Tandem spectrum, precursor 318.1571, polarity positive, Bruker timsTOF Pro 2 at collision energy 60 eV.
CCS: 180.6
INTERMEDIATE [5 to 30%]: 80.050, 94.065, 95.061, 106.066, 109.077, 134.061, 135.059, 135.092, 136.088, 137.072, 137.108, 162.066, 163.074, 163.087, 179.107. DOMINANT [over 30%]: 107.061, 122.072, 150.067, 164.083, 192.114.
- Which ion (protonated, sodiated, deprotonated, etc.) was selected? [M+H]+
- Monoisotopic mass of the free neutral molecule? 317.1488
- Formula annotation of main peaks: 192.114 C10H14N3O+, 164.083 C8H10N3O+, 150.067 C7H8N3O+, 135.092 C8H11N2+, 122.072 C6H8N3+, 109.077 C6H9N2+, 107.061 C6H7N2+, 80.050 C5H6N+
- Formula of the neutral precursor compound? C15H19N5O3
- Double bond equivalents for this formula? 9
- Translate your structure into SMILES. CCn1nc2c(cc1=O)CN(CC(=O)Nc1cc(C)on1)CC2
- What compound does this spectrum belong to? 2-{2-ethyl-3-oxo-2H,3H,5H,6H,7H,8H-pyrido[4,3-c]pyridazin-6-yl}-N-(5-methyl-1,2-oxazol-3-yl)acetamide
